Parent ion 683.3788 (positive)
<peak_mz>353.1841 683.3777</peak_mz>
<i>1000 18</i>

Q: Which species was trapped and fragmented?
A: [2M+Na]+
Q: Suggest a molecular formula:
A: C19H26N2O3
Q: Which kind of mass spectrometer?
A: Bruker timsTOF Pro 2
Q: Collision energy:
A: 20/40/60 eV combined
Q: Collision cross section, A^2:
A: 252.6
